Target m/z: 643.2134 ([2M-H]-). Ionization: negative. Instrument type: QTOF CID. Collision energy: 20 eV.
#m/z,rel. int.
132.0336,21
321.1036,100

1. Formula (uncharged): C14H18N4O3S
